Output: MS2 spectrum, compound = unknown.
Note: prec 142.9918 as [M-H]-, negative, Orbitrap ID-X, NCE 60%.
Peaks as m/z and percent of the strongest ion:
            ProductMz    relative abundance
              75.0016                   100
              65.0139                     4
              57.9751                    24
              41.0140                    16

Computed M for [M-H]-: 142.9918 + 1.0073 = 143.9991
5 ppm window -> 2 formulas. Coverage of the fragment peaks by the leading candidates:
C3H6ClFO3 +0.9 ppm, 0%
C4H4N2O2S -1.9 ppm, 100%
The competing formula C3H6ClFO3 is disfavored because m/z 57.9751, explained by C4H4N2O2S as CNS-, is not a subformula ion of it.
Most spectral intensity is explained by C4H4N2O2S; it sits at -1.9 ppm with RDBE 4.
Interpretation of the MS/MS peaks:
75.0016 CH3N2S-, loss of C3O2
65.0139 C3HN2-, loss of CH2O2S
57.9751 CNS-, loss of C3H3NO2
41.0140 CHN2-, loss of C3H2O2S
Substructure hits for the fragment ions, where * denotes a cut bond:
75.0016 *N=C(S)N*
What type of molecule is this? Diazines
Everything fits 2-THIOBARBITURIC ACID, C4H4N2O2S, SMILES N1=C(S)NC(=O)CC1=O.
